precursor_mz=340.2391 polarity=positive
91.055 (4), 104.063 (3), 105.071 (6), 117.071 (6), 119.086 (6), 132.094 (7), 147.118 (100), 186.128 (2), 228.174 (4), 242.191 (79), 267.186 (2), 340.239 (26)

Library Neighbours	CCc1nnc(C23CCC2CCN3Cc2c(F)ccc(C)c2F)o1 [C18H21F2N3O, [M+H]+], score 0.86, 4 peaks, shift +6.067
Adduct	[M+H]+
Formula	C21H29N3O
Diagnostic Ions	91.055 = benzyl/tropylium
Smiles	CCc1nnc(C23CCC2CCN3Cc2cccc(C(C)(C)C)c2)o1
Instrument	Bruker timsTOF Pro 2
Collision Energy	stepped 20/40/60 eV
Ccs	188.2
